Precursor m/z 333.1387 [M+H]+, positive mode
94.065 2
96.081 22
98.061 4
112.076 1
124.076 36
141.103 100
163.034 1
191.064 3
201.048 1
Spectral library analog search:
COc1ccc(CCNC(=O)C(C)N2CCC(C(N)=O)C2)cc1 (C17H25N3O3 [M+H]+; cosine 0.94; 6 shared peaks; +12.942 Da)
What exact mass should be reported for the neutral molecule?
332.1307
Neutral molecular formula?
C16H20N4O2S
What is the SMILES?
CC(C(=O)Nc1sc2c(c1C#N)CCC2)N1CCC(C(N)=O)C1
Name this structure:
1-[1-({3-cyano-4H,5H,6H-cyclopenta[b]thiophen-2-yl}carbamoyl)ethyl]pyrrolidine-3-carboxamide
Instrument:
Bruker timsTOF Pro 2
Collision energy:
40 eV
Collision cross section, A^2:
180.7
